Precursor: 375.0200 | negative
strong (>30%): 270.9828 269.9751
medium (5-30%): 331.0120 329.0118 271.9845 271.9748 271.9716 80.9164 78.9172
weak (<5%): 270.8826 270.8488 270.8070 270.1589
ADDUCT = [M+HCOO]-
NEUTRAL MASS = 330.0215
FORMULA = C12H15BrN2O4
FRAGMENTS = 329.0118 C12H14BrN2O4-; 269.9751 C10H9BrNO3-; 78.9172 Br-
NEUTRAL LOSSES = CH2O2 (formic acid from the adduct) to 329.0118
NAME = 2-[1-(3-bromofuran-2-carbonyl)-3-hydroxypiperidin-3-yl]acetamide
SMILES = NC(=O)CC1(O)CCCN(C(=O)c2occc2Br)C1
INSTRUMENT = Bruker timsTOF Pro 2
COLLISION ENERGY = 20 eV
CCS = 170.8
